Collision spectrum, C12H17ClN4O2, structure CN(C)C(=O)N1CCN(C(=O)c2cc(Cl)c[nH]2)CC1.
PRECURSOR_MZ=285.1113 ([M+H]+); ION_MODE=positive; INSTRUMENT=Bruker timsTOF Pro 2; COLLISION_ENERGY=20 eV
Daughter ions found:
# 30-100%
158.129 [C7H16N3O+]
# 5-30%
72.044 [C3H6NO+], 113.071 [C5H9N2O+], 127.990 [C5H3ClNO+], 184.109 [C8H14N3O2+], 240.053 [C10H11ClN3O2+]
# 0-5%
285.111 [C12H18ClN4O2+]
CCS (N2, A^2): 160.3
